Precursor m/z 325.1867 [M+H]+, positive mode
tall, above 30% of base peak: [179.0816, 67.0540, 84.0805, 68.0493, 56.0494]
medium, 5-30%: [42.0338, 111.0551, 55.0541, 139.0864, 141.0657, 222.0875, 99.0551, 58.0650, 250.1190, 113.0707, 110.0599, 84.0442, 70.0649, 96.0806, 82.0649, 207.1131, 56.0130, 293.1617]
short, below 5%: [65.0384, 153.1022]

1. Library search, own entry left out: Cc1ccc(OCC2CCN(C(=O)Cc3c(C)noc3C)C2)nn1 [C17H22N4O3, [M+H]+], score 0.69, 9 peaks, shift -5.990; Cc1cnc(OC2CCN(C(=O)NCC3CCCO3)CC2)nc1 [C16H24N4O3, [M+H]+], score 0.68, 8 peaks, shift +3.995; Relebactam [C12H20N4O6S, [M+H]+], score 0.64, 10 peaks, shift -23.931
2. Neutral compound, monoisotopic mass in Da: 324.1798
3. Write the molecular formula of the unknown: C15H24N4O4
4. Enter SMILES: COCCNC(=O)N1CCC(N2CC(=O)N(C3CC3)C2=O)CC1
5. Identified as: 4-(3-cyclopropyl-2,4-dioxoimidazolidin-1-yl)-N-(2-methoxyethyl)piperidine-1-carboxamide
6. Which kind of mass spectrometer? Orbitrap ID-X
7. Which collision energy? 60% (normalized)
